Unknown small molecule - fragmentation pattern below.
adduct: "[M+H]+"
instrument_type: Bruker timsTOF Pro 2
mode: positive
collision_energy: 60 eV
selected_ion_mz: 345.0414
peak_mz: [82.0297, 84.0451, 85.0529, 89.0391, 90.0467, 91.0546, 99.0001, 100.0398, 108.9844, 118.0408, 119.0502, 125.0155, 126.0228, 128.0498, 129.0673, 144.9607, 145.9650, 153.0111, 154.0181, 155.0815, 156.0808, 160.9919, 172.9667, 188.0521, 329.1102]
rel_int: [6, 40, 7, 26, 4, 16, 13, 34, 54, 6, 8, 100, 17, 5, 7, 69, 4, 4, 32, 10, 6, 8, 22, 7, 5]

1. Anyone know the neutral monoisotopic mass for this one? 344.0331
2. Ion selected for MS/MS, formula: C14H15Cl2N2O4+
3. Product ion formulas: 144.9607 C6H3Cl2+; 125.0155 C7H6Cl+; 108.9844 C6H2Cl+
4. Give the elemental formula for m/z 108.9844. C6H2Cl+
5. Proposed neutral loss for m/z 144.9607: C8H12N2O4
6. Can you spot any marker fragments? 125.0155 = chlorobenzyl
7. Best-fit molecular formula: C14H14Cl2N2O4
8. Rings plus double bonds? 8
9. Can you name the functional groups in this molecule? amide; carbamate; benzene ring; aryl chloride
10. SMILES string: CC(Oc1ccc(Cl)c(Cl)c1)C(=O)N1CC2(CNC(=O)O2)C1
11. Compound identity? 2-[2-(3,4-dichlorophenoxy)propanoyl]-5-oxa-2,7-diazaspiro[3.4]octan-6-one
